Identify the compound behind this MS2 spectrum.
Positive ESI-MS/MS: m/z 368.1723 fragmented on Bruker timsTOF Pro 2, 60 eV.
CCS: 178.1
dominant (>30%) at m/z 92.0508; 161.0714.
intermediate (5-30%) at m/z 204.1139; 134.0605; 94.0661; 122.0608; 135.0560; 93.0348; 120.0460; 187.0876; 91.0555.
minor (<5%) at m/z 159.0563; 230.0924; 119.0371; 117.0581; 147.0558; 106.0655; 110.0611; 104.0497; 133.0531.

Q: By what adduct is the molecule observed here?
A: [M+H]+
Q: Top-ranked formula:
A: C19H21N5O3
Q: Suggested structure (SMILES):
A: COc1ncccc1CNC(=O)N1CCN(c2nc3ccccc3o2)CC1
Q: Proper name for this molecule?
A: 4-(1,3-benzoxazol-2-yl)-N-[(2-methoxypyridin-3-yl)methyl]piperazine-1-carboxamide
